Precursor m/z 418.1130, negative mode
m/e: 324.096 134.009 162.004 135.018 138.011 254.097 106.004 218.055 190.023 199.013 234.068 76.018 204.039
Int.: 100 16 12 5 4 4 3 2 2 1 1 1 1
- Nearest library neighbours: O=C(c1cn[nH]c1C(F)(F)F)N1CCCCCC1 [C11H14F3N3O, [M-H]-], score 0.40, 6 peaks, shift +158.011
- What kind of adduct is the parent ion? [M-H]-
- Exact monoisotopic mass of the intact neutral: 419.1205
- Give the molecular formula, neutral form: C19H16F3N5O3
- Determine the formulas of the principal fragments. 324.096 C15H13F3N3O2-; 135.018 C4H2F3N2-
- Name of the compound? 6-[4-(2-phenylmorpholine-4-carbonyl)-5-(trifluoromethyl)-1H-pyrazol-1-yl]-2,3-dihydropyridazin-3-one
- Propose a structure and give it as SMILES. O=C(c1cnn(-c2ccc(=O)[nH]n2)c1C(F)(F)F)N1CCOC(c2ccccc2)C1
- Which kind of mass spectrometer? Bruker timsTOF Pro 2
- Energy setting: 60 eV
- Collision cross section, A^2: 197.5
